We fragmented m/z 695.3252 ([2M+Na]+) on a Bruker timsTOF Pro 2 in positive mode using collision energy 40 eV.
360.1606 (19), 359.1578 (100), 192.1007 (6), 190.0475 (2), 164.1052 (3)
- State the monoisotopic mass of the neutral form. 336.1685
- Formula: C17H24N2O5
- How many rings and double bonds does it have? 7
- Putative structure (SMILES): CCOC1CC(NC(=O)c2oc(C3CC3)nc2C)(C(=O)O)C1(C)C
- So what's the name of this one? 1-(2-cyclopropyl-4-methyl-1,3-oxazole-5-amido)-3-ethoxy-2,2-dimethylcyclobutane-1-carboxylic acid
